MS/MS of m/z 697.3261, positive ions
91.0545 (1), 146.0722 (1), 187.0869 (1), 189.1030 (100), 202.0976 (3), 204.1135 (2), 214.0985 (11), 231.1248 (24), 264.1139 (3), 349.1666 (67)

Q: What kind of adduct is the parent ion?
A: [2M+H]+
Q: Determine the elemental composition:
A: C20H20N4O2
Q: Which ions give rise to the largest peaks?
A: 349.1666 C20H21N4O2+, 264.1139 C16H14N3O+, 231.1248 C12H15N4O+, 214.0985 C12H12N3O+, 189.1030 C11H13N2O+
Q: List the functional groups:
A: lactam; aniline nitrogen; benzene ring
Q: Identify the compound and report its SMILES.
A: O=C1CCCN1c1ccc(NCc2noc(Cc3ccccc3)n2)cc1
Q: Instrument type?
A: Bruker timsTOF Pro 2
Q: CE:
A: stepped 20/40/60 eV
Q: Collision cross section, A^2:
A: 259.1
